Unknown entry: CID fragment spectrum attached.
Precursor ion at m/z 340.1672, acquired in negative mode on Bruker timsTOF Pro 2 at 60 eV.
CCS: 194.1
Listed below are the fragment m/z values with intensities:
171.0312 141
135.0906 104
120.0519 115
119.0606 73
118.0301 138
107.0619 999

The [M-H]- assignment implies a neutral mass of 340.1672 + 1.0073 = 341.1745 Da.
Got 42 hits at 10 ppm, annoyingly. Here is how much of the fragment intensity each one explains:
C19H23N3O3 +1.6 ppm, 93%
C17H20FN7 -5.7 ppm, 86%
C17H22F3N3O +8.7 ppm, 93%
C15H19N9O +9.4 ppm, 86%
Result: C19H23N3O3 (+1.6 ppm, RDBE 10). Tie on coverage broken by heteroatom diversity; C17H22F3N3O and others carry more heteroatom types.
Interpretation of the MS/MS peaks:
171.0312 C10H5NO2-, loss of C9H17N2O
119.0606 C7H7N2-, loss of C12H15NO3
118.0301 C7H4NO-, loss of C12H18N2O2
The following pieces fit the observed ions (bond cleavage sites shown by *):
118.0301 *C(=O)Nc1ccc(*)cc1
What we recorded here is 2-methyl-3-{4-[2-methyl-4-(propan-2-yl)pyrimidine-5-amido]phenyl}propanoic acid, with formula C19H23N3O3 and SMILES Cc1ncc(C(=O)Nc2ccc(CC(C)C(=O)O)cc2)c(C(C)C)n1.
Other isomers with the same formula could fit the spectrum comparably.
